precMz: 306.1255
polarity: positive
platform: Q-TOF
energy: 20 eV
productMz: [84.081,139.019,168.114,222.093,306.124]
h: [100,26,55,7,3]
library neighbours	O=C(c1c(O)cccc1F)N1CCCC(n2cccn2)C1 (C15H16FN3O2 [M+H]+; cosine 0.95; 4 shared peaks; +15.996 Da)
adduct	[M+H]+
neutral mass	305.1176
candidate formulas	C15H16FN3O3 (+2.1 ppm), C11H15N9S (+3.6 ppm), C14H21ClFNO3 (-3.9 ppm); 41 CHNOPSFCl formulas within 10 ppm
formula	C15H16FN3O3
precursor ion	C15H17FN3O3+
fragments	222.093 C12H13FNO2+, 139.019 C7H4FO2+, 84.081 C5H10N+
rdbe	9
smiles	c1cc(F)cc(C(=O)N2CCCCC2c2nc(C)no2)c1O
